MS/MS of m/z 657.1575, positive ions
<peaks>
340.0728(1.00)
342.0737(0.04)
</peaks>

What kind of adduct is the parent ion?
[2M+Na]+
Empirical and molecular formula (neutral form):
C15H15N3O3S
Assign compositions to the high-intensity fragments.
340.0728 C15H15N3NaO3S+
Instrument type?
Bruker timsTOF Pro 2
Collision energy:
stepped 20/40/60 eV
CCS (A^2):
244.5
